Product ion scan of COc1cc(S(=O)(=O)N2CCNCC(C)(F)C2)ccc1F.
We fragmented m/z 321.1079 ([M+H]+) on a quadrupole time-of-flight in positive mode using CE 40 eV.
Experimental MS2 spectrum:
mass/charge:
69.0454 70.0656 77.0392 82.0655 84.0813 94.0655 95.0295 96.0684 97.0455 97.0764 110.0167 111.0921 112.0998 125.0401 143.0508 153.0462 173.0068 189.0020 232.0441 301.1022
Abund:
3.0 12.6 8.9 10.6 8.5 5.9 12.3 5.3 4.6 13.8 5.3 8.6 19.3 100.0 3.2 16.4 3.9 28.2 9.3 3.2
assignment:
[C3H5N2+] [C4H8N+] - [C5H8N+] [C5H10N+] [C6H8N+] [C6H4F+] [C5H8N2+] - [C5H9N2+] [C6H3FO+] [C6H11N2+] [C6H12N2+] [C7H6FO+] - - [C7H6FO2S+] [C7H6FO3S+] [C9H11FNO3S+] [C13H18FN2O3S+]
